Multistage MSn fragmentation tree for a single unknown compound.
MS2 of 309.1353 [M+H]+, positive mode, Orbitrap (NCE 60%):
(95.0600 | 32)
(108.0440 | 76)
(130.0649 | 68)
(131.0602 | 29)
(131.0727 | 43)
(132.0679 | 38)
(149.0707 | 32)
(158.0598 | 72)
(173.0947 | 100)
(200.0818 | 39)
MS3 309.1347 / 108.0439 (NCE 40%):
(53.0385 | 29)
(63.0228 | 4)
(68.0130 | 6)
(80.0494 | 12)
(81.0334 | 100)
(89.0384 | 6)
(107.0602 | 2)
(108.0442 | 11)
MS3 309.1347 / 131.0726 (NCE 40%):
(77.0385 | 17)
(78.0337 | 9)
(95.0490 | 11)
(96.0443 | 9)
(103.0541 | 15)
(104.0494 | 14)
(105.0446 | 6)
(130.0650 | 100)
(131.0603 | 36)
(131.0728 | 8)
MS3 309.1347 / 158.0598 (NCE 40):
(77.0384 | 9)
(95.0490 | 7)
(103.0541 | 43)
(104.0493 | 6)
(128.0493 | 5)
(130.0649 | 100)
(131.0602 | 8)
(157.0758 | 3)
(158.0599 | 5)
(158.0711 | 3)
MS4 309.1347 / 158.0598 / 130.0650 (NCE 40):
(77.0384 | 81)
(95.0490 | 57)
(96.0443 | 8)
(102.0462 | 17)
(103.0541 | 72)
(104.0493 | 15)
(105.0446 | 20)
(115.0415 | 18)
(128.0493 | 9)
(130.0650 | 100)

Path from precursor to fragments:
C17H17N4O2+, minus C11H11N3O gives C6H6NO+
Assigned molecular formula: C17H16N4O2
Give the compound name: 6-(3,5-DIMETHYL-1H-PYRAZOL-1-YL)-N-(4-HYDROXYPHENYL)PYRIDINE-3-CARBOXAMIDE
In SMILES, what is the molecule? Cc1cc(C)n(-c2ccc(C(=O)Nc3ccc(O)cc3)cn2)n1
